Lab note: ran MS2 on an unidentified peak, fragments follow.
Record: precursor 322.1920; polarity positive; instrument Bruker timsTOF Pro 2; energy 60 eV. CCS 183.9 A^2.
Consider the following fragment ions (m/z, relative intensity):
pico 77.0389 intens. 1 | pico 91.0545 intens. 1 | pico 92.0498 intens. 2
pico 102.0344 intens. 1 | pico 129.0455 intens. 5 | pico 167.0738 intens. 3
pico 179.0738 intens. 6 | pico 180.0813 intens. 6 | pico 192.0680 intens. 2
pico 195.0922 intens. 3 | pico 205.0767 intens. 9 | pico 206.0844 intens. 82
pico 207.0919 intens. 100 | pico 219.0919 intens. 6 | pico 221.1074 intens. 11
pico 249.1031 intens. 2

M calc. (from [M+H]+): 322.1920 - 1.0073 = 321.1847 Da
17 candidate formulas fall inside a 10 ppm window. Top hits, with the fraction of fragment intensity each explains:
C20H23N3O +1.9 ppm, 100%
C12H24F5N3O +2.4 ppm, 88%
C10H21F2N9O +3.1 ppm, 59%
C12H27N5O3S +3.9 ppm, 96%
C13H20FN9 +6.7 ppm, 96%
Looks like C20H23N3O is the answer: fragments fit, +1.9 ppm, RDBE 11.
Product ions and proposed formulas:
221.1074 C15H13N2+, loss of C5H11NO
219.0919 C15H11N2+, loss of C5H13NO
207.0919 C14H11N2+, loss of C6H13NO
206.0844 C14H10N2+, loss of C6H14NO
205.0767 C14H9N2+, loss of C6H15NO
129.0455 C8H5N2+, loss of C12H19NO
The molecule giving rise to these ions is CCC(C)NC(=O)CCc1nc2ccccc2n1-c1ccccc1 (C20H23N3O).
